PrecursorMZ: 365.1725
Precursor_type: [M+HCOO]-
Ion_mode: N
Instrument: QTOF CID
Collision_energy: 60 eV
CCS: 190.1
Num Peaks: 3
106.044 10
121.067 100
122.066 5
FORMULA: C17H24N2O4
NAME: 2-{1-[2-(4-ethylphenoxy)acetyl]-3-hydroxypiperidin-3-yl}acetamide
SMILES: CCc1ccc(OCC(=O)N2CCCC(O)(CC(N)=O)C2)cc1
